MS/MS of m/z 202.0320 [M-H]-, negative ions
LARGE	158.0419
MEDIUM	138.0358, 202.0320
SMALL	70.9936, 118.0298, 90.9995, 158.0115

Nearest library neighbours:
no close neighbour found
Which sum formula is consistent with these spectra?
C8H7F2NO3
Note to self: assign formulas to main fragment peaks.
158.0419 C7H6F2NO-; 138.0358 C7H5FNO-
Substructures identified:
carboxylic acid
Structure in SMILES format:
O=C(O)c1oc(C2CC2)nc1C(F)F
Best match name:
2-cyclopropyl-4-(difluoromethyl)-1,3-oxazole-5-carboxylic acid
Instrument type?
Orbitrap ID-X
CE:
NCE 15%
